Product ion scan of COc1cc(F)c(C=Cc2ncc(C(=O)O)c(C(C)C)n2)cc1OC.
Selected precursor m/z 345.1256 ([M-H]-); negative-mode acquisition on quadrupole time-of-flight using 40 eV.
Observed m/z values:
strong (>30%): 209.071 223.052 229.042 237.067 [C14H9N2O2-] 238.075 [C14H10N2O2-] 243.058 [C13H8FN2O2-] 251.083 258.081 [C14H11FN2O2-] 273.106 [C15H14FN2O2-]
medium (5-30%): 192.046 195.057 213.047 222.045 223.089 236.060 250.074 256.066 [C14H9FN2O2-] 265.098 [C16H13N2O2-] 271.089 [C15H12FN2O2-] 285.105 [C16H14FN2O2-]
CCS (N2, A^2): 197.4
